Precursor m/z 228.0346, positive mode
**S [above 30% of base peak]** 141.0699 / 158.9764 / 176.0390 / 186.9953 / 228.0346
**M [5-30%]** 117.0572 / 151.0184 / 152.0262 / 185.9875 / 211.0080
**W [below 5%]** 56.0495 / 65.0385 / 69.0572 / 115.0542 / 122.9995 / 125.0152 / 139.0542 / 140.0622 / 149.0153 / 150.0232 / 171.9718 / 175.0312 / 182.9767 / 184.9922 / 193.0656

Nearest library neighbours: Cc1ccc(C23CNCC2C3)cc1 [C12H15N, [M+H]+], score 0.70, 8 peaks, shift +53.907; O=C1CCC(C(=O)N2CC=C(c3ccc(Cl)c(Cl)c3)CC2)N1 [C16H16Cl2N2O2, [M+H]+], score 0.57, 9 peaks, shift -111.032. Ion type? [M+H]+. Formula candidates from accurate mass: C6H8ClF2N3O2 (+0.1 ppm), C11H11Cl2N (+2.1 ppm), C6H10FNO5S (+4.2 ppm), C9H10ClN3S (-4.7 ppm); 9 CHNOPSFCl formulas within 5 ppm. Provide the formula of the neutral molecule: C11H11Cl2N. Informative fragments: 125.0152 = chlorobenzyl. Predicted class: Phenylpiperidines. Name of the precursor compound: Amitifadine. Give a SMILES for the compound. Clc1ccc(C23CNCC2C3)cc1Cl. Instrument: Orbitrap ID-X. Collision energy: merged NCE 20/30/60.
